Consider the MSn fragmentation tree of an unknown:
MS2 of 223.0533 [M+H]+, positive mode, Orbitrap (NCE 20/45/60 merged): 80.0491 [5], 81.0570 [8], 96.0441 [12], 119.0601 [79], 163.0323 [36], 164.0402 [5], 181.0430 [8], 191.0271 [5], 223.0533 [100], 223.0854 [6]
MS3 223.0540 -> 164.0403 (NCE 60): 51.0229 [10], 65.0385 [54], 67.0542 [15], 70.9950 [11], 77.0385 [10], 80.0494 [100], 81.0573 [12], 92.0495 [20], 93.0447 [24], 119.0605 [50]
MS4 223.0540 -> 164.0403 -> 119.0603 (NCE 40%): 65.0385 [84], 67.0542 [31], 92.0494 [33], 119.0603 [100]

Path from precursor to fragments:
C10H11N2O2S+ -(C2H3O2)-> C8H8N2S+ -(CHS)-> C7H7N2+
1. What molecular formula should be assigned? C10H10N2O2S
2. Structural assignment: Cc1cc(C)c2c(N)c(C(=O)O)sc2n1
